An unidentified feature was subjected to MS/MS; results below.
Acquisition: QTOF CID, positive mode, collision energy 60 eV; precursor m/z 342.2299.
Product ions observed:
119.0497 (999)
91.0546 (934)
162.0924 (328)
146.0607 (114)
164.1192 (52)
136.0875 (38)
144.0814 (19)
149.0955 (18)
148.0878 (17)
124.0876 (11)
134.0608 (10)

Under [M+H]+, neutral M equals 342.2299 - 1.0073 = 341.2226 Da.
10 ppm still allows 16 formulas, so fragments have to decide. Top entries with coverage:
C16H28FN5O2 -0.2 ppm, 100%
C17H32N3O2P -1.7 ppm, 95%
C19H27N5O +3.1 ppm, 100%
C16H31N5OS -6.8 ppm, 95%
Equal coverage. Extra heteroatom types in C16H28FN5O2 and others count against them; C19H27N5O stands (+3.1 ppm, RDBE 9).
With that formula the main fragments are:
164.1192 C9H14N3+, loss of C10H14N2O
162.0924 C10H12NO+, loss of C9H16N4
146.0607 C9H8NO+, loss of C10H20N4
136.0875 C7H10N3+, loss of C12H18N2O
119.0497 C8H7O+, loss of C11H21N5
91.0546 C7H7+, loss of C12H21N5O; benzyl/tropylium
Bond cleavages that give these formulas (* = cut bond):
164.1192 *CCC(CC*)c1n[nH]c(CC)n1
162.0924 *C(=O)c1ccccc1CN(C)C
119.0497 *Cc1ccccc1C(*)=O
91.0546 *Cc1ccccc1*
Match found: C19H27N5O / CCc1nc(C2CCN(C(=O)c3ccccc3CN(C)C)CC2)n[nH]1
